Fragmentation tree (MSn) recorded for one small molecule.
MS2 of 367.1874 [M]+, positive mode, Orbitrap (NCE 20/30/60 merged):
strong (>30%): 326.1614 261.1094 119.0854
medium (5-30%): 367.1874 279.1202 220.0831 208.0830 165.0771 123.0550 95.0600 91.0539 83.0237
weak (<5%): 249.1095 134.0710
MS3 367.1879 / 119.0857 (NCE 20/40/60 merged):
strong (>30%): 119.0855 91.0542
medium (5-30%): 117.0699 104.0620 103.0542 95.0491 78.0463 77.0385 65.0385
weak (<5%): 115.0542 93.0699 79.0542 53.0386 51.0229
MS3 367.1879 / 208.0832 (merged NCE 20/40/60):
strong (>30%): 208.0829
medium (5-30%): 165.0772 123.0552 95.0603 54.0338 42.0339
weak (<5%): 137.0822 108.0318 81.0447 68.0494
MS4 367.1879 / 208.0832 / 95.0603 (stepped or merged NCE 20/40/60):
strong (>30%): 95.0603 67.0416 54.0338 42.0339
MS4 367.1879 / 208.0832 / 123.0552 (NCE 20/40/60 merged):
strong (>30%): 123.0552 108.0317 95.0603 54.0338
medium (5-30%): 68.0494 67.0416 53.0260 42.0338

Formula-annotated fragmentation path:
C19H23N6O2+, minus C10H12N6O2 gives C9H11+
C19H23N6O2+, minus C11H13N gives C8H10N5O2+, minus C3H3N3O2 gives C5H7N2+
C19H23N6O2+, minus C11H13N gives C8H10N5O2+, minus C2H3N3O gives C6H7N2O+
Formula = C19H23N6O2+
Smiles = CC1=NNC2=[N+](C1C)C1C(=O)N(Cc3cc(C)ccc3C)C(=O)N(C)C1=N2
Name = 7-[(2,5-dimethylphenyl)methyl]-3,4,9-trimethyl-5,7,9-trihydro-1H,4H-1,2,4-tria zino[4,3-h]purine-6,8-dione
